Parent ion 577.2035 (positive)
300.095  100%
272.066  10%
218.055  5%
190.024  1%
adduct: [2M+Na]+
formula: C13H15N3O4
fragments: 300.095 C13H15N3NaO4+; 218.055 C10H8N3O3+
smiles: CCOC(=O)c1cn(C)nc1NC(=O)c1occc1C
instrument: Bruker timsTOF Pro 2
collision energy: 60 eV
ccs: 247.1
